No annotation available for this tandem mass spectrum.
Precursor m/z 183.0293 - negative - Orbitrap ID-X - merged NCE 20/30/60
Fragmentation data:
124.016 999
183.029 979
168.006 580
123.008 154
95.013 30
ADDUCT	[M-H]-
FORMULA	C8H8O5
SMILES	COc1ccc(C(=O)O)c(O)c1O
NAME	2,3-Dihydroxy-4-methoxybenzoic acid
